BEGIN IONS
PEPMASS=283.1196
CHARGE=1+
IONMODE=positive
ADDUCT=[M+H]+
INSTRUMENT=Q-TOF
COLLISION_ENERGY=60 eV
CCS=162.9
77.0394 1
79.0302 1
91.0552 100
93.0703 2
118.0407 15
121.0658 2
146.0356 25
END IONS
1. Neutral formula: C15H14N4O2
2. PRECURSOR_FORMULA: C15H15N4O2+
3. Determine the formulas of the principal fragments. 146.0356 C7H4N3O+, 118.0407 C6H4N3+, 91.0552 C7H7+
4. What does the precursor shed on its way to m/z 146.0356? C8H11NO
5. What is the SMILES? COc1ccccc1CNC(=O)c1cnn2cccnc12
6. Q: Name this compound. N-[(2-methoxyphenyl)methyl]pyrazolo[1,5-a]pyrimidine-3-carboxamide
